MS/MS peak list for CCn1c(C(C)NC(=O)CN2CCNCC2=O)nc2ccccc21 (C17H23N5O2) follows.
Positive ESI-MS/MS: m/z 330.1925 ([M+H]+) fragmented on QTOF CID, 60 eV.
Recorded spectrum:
strong (>30%): 145.0762 [C9H9N2+] 173.1078 [C11H13N2+]
medium (5-30%): 85.0766 [C4H9N2+] 92.0499 119.0611 [C7H7N2+] 132.0687 [C8H8N2+] 144.0673 [C9H8N2+] 157.0765 [C10H9N2+] 158.0840 [C10H10N2+]
weak (<5%): 131.0611 [C8H7N2+] 143.0598 [C9H7N2+] 147.0922 [C9H11N2+]
CCS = 175.8
